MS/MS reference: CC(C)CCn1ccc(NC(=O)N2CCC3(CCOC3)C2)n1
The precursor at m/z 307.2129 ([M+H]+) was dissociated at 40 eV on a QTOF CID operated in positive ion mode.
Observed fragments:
Mass RA ion
180.1140 1.00 C9H14N3O+
128.1076 0.99 C7H14NO+
110.0357 0.67 C4H4N3O+
307.2137 0.03 C16H27N4O2+
111.0812 0.03 C7H11O+
191.1298 0.03 C10H15N4+
93.0707 0.03 C7H9+
81.0712 0.03 C6H9+
